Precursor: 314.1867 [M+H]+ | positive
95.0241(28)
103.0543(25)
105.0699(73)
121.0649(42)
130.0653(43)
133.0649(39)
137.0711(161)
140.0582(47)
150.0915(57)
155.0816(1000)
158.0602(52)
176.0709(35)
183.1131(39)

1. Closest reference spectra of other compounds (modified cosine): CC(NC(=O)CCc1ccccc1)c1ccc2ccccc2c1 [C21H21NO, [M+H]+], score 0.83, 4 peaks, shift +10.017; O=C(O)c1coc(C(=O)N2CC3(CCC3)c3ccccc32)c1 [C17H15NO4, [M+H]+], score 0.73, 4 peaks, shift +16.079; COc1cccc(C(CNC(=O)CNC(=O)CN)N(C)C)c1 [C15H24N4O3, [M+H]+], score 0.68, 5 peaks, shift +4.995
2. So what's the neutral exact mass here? 313.1790
3. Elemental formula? C18H23N3O2
4. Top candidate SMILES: CCn1nc(C(C)C)cc1C(=O)N1CCc2ccc(O)cc2C1
5. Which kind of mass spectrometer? Orbitrap ID-X
6. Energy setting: NCE 60%
